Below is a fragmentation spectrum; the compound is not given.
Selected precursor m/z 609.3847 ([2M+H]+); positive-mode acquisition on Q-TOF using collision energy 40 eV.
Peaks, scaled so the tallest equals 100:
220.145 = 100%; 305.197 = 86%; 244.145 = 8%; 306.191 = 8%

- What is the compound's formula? C16H24N4O2
- Output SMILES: O=C(CC1COCCN1)Nc1cc(C2CC3CCC2C3)[nH]n1
- Name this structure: N-(5-{bicyclo[2.2.1]heptan-2-yl}-1H-pyrazol-3-yl)-2-(morpholin-3-yl)acetamide
